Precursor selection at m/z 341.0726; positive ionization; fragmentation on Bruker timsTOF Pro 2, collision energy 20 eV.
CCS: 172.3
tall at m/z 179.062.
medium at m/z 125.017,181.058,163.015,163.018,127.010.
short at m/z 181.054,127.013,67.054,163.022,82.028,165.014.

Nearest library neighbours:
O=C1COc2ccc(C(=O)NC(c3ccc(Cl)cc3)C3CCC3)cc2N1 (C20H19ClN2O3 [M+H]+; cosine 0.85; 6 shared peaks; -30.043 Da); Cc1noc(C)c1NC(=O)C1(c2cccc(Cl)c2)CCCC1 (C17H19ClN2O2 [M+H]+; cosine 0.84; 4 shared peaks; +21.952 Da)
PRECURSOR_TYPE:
[M+H]+
Candidate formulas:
C15H17ClN2O3S (+1.4 ppm), C8H16F3N2O7P (+1.8 ppm), C11H15F2N2O6P (+5.1 ppm); 120 CHNOPSFCl formulas within 10 ppm
What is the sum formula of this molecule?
C15H17ClN2O3S
Structure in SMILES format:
O=S(=O)(Cc1ccon1)NC(c1ccc(Cl)cc1)C1CCC1
Molecule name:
N-[(4-chlorophenyl)(cyclobutyl)methyl]-1-(1,2-oxazol-3-yl)methanesulfonamide
